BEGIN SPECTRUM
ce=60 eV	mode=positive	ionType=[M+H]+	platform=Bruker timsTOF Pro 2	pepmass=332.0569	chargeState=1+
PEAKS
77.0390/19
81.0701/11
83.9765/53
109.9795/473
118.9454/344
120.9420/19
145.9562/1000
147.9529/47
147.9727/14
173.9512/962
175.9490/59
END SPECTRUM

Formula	C13H15Cl2N3O3
Smiles	NC(=O)CC1(O)CCCN(C(=O)c2c(Cl)cncc2Cl)C1
Name	2-[1-(3,5-dichloropyridine-4-carbonyl)-3-hydroxypiperidin-3-yl]acetamide
